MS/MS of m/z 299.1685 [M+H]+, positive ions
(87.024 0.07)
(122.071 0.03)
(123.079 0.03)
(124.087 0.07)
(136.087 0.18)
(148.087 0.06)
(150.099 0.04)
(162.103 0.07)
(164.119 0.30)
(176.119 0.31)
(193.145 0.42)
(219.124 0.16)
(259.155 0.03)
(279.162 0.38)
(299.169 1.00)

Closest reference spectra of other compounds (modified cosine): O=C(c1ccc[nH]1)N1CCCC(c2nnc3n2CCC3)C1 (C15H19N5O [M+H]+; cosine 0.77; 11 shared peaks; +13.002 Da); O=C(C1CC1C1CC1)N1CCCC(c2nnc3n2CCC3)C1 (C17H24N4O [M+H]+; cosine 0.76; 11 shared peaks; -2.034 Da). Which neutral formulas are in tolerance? C14H20F2N4O (+2.4 ppm), C15H29Cl2F (-6.1 ppm), C8H23ClN8O2 (-6.8 ppm); 22 CHNOPSFCl formulas within 10 ppm. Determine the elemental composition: C14H20F2N4O. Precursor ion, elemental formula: C14H21F2N4O+. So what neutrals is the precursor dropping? FH (hydrogen fluoride) to 279.162. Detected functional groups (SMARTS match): amide, piperidine. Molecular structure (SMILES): C1C(c2nnc3n2CCC3)CCCN1C(=O)CC(C)(F)F. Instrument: Bruker timsTOF Pro 2. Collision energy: 20/40/60 eV combined. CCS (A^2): 162.7.
